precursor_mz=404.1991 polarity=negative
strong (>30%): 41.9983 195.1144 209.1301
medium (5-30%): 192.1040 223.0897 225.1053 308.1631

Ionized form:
[M-H]-
What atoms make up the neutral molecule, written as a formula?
C21H28FN3O4
Annotate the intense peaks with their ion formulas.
308.1631 C15H22N3O4-; 223.0897 C11H12FN2O2-; 209.1301 C11H17N2O2-; 195.1144 C10H15N2O2-; 41.9983 CNO-
Any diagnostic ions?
41.9983 = cyanate
Proposed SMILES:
CC1CC(C)CC2(C1)NC(=O)N(CC(=O)NC(C)C(O)c1ccc(F)cc1)C2=O
MS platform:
Orbitrap ID-X
CE:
NCE 45
